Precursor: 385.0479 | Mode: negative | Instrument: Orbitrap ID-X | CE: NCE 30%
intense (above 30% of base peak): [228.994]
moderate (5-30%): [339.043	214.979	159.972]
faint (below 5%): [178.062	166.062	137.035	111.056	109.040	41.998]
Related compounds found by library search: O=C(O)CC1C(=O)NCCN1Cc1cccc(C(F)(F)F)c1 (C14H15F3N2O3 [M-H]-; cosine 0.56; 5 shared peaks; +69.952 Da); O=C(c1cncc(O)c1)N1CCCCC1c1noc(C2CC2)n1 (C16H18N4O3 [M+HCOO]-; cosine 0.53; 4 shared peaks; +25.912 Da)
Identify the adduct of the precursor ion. [M+HCOO]-
Formula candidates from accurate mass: C14H14Cl2N4O2 (+0.9 ppm), C10H14F6N2S2 (-1.7 ppm), C7H15F3N4O4S2 (+3.0 ppm), C12H13ClN6O2S (-3.6 ppm); 64 CHNOPSFCl formulas within 5 ppm
Which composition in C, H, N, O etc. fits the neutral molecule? C14H14Cl2N4O2
Precursor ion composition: C15H15Cl2N4O4-
Product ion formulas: 339.043 C14H13Cl2N4O2-; 228.994 C9H7Cl2N2O-; 214.979 C8H5Cl2N2O-; 166.062 C7H8N3O2-; 159.972 C6H4Cl2N-; 111.056 C5H7N2O-
Any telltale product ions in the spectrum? 41.998 = cyanate
Degrees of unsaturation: 9
Molecular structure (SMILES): Cc1noc(C2CN(CC(=O)Nc3ccc(Cl)c(Cl)c3)C2)n1
